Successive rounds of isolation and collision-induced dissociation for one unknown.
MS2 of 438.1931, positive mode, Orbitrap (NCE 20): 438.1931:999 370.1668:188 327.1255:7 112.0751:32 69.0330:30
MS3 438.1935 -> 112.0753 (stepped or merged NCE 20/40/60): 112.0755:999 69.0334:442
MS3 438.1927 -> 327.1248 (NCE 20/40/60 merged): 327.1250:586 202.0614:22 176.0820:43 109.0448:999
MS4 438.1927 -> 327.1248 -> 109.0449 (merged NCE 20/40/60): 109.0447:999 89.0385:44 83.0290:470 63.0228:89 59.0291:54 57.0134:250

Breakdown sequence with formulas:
C23H25FN5O3+ -(C17H15FN4O2)-> C6H10NO+
C23H25FN5O3+ -(C6H9NO)-> C17H16FN4O2+ -(C10H10N4O2)-> C7H6F+
Note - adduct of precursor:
[M+H]+
Formula:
C23H24FN5O3
Report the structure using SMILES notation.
C1CN(c2ccnc3c2c(=O)n(Cc2ccccc2F)c(=O)n3C)CCN1C(=O)C1CC1
